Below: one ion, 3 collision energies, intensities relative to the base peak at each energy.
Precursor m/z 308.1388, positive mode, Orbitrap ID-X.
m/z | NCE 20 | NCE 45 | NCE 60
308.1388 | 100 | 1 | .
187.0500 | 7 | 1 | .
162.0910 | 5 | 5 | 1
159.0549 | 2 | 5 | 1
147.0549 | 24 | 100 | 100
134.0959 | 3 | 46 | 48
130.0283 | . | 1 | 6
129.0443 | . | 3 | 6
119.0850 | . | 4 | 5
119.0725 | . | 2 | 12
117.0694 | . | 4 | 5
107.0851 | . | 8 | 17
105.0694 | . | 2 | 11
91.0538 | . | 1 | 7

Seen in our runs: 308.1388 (C18H18N3O2+) tops the low-energy scan, 147.0549 (C8H7N2O+) tops the high-energy scan.
ADDUCT: [M+H]+
FORMULA: C18H17N3O2
SMILES: Cc1ccc(C)c(NC(=O)Cn2cnc3ccccc3c2=O)c1
